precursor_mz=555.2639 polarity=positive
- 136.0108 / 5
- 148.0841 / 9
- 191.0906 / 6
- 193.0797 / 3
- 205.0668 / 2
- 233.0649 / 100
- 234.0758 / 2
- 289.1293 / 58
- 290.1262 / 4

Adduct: [2M+Na]+
Give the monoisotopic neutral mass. 266.1379
Give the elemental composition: C12H18N4O3
Assigned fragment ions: 233.0649 C8H10N4NaO3+, 191.0906 C7H12N4NaO+, 148.0841 C6H11N3Na+
How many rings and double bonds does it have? 6
Tentative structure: CC(C)(C)n1cnc(C(=O)NCC2(C(=O)O)CC2)n1
Instrument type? Bruker timsTOF Pro 2
Which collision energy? 60 eV
CCS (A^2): 245.1
